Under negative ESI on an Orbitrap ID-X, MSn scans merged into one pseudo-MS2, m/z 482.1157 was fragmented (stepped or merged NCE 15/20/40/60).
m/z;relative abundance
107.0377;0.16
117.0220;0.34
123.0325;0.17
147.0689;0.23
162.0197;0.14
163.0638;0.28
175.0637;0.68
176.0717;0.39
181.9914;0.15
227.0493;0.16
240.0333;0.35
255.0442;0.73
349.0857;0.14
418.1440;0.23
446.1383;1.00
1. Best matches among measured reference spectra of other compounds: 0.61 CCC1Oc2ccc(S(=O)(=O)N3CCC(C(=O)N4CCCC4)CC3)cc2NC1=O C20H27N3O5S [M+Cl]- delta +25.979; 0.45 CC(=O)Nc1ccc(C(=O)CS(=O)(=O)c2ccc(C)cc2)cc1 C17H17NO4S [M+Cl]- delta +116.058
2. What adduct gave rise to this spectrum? [M+Cl]-
3. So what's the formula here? C21H25N3O6S
4. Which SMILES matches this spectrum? CCC1Oc2ccc(S(=O)(=O)N3CCC(C(=O)NCc4ccco4)CC3)cc2NC1=O
5. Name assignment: 1-[(2-ETHYL-3-OXO-3,4-DIHYDRO-2H-1,4-BENZOXAZIN-6-YL)SULFONYL]-N-[(FURAN-2-YL)METHYL]PIPERIDINE-4-CARBOXAMIDE
